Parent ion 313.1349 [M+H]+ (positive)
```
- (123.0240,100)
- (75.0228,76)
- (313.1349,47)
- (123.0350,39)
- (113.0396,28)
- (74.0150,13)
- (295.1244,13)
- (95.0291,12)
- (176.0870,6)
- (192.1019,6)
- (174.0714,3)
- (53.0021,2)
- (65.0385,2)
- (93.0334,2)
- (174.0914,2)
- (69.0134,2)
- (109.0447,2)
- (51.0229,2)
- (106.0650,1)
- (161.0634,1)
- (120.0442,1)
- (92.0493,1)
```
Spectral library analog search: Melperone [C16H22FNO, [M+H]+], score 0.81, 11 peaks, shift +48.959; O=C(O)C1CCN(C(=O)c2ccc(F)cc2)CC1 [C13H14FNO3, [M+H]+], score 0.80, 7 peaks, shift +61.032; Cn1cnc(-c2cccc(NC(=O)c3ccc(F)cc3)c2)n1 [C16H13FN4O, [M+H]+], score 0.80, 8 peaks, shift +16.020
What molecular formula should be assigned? C18H17FN2O2
Neutral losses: H2O (water) to 295.1244
2D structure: C1(=O)CC(CNC(=O)c2ccccc2F)CN1c1ccccc1
Which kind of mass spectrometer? Orbitrap ID-X, MSn scans merged into one pseudo-MS2
Collision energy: NCE 20/30/40/60 merged
